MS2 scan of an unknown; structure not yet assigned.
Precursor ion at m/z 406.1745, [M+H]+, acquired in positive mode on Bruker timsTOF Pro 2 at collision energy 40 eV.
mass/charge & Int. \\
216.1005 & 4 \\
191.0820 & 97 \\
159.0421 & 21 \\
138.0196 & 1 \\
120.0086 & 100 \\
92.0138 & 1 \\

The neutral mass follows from [M+H]+ as 406.1745 - 1.0073 = 405.1672 Da.
Accurate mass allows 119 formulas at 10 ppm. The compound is C21H22F3N3O2 (+2.0 ppm, 11 rings plus double bonds).
Working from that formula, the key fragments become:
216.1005 C11H13F3N+, loss of C10H10N2O2
191.0820 C10H11N2O2+, loss of C11H12F3N
159.0421 C8H6F3+, loss of C13H17N3O2
120.0086 C6H2NO2+, loss of C15H21F3N2
With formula C21H22F3N3O2, the structure that explains the spectrum is O=C(c1cc(C(=O)N(Cc2ccc(C(F)(F)F)cc2)C2CC2)c[nH]1)N1CCCC1.
Exact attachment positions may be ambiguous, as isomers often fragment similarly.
